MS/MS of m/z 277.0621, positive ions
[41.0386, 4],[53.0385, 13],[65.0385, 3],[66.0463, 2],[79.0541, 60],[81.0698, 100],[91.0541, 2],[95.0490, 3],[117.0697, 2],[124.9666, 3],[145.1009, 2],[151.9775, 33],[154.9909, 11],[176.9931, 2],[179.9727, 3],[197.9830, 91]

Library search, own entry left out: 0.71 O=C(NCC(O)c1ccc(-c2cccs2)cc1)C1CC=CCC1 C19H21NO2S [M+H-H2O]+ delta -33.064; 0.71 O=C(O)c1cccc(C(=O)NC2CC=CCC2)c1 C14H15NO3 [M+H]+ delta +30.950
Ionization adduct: [M+H-H2O]+
What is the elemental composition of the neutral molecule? C11H13F3N2O2S
Which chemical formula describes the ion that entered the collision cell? C11H12F3N2OS+
Which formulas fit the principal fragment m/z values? 151.9775 C4HF3NS+, 81.0698 C6H9+, 79.0541 C6H7+, 53.0385 C4H5+, 41.0386 C3H5+
Groups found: amide; alcohol; thiazole; trifluoromethyl
Give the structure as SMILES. O=C(NCC1(O)CCCC1)c1ncsc1C(F)(F)F
MS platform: Orbitrap ID-X
Energy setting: 60% (normalized)
